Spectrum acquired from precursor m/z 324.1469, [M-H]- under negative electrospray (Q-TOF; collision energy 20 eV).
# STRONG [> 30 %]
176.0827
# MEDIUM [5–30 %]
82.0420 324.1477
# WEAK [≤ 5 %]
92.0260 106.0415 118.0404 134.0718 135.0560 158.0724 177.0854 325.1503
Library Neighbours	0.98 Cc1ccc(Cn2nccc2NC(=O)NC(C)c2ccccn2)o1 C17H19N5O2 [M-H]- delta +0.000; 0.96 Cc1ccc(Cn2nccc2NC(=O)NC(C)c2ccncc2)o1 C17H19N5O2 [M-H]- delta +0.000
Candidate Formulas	C9H21ClFN9O (0.0 ppm), C17H19N5O2 (+0.9 ppm), C12H25FN3O4P (-7.7 ppm), C15H18F3N5 (+8.4 ppm); 30 CHNOPSFCl formulas within 10 ppm
Formula	C17H19N5O2
Precursor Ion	C17H18N5O2-
Smiles	c1ccc(C(C)NC(=O)Nc2ccnn2Cc2ccc(C)o2)cn1
